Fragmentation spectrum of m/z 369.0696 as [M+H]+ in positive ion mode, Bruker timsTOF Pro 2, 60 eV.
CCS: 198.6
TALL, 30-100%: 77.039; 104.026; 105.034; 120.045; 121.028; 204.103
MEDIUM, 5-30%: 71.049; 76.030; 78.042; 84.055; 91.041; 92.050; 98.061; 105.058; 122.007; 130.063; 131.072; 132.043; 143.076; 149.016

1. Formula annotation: C14H16N4O4S2
2. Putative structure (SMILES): O=C(Nc1nncs1)c1ccc(S(=O)(=O)NCC2CCCO2)cc1
